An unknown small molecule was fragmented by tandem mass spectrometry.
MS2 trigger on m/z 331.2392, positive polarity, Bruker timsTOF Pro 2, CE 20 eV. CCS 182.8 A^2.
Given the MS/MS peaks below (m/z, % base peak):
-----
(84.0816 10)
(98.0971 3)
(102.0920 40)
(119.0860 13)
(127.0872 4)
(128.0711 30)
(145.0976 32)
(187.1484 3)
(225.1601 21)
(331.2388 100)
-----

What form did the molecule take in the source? [M+H]+. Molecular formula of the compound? C20H30N2O2. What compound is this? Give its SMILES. Cc1ccc(C2(CNC(=O)N3CCC(O)CC3)CCCC2)c(C)c1.
